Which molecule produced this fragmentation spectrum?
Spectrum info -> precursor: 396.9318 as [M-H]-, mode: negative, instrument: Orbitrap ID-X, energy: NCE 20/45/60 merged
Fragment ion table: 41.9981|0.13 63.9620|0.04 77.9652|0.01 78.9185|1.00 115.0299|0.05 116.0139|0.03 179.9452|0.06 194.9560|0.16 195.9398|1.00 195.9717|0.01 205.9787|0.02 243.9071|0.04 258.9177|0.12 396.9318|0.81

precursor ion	C14H10BrN2O3S2-
fragments	258.9177 C7H4BrN2O2S-, 179.9452 C7H3BrN-, 78.9185 Br-, 63.9620 O2S-, 41.9981 CNO-
formula	C14H11BrN2O3S2
rdbe	10
smiles	c1cc(CC(=O)NS(=O)(=O)c2cc(Br)cc(C#N)c2)c(C)s1
